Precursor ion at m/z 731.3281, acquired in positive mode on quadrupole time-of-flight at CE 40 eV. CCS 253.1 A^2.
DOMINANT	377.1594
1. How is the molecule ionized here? [2M+Na]+
2. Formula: C19H22N4O3
3. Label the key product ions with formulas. 377.1594 C19H22N4NaO3+
4. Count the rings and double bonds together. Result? 11
